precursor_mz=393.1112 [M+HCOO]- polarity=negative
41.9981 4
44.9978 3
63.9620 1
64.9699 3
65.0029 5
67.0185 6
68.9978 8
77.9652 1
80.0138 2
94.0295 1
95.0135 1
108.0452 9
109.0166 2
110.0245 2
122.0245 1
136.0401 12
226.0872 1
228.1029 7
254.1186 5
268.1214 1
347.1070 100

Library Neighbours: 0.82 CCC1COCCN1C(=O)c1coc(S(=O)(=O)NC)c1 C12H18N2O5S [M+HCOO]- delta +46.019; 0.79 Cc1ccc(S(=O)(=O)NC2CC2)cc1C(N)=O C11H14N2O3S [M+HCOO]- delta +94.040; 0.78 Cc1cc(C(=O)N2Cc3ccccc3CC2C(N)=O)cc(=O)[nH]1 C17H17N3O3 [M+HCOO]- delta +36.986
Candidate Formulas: C16H23F2O2PS (+1.6 ppm), C9H24N4O6S2 (-2.1 ppm), C11H25ClN2O6S (+2.3 ppm), C17H20N2O4S (-4.0 ppm), C9H21FN4O7S (+4.3 ppm); 46 CHNOPSFCl formulas within 5 ppm
Formula: C17H20N2O4S
Rdbe: 9
Groups: amide, sulfonamide, benzene ring, pyrrolidine, furan
Smiles: CNS(=O)(=O)c1cc(C(=O)N2CCC(c3ccccc3C)C2)co1
Name: N-methyl-4-[3-(2-methylphenyl)pyrrolidine-1-carbonyl]furan-2-sulfonamide
Instrument: Orbitrap ID-X
Collision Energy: NCE 15/20/60 merged
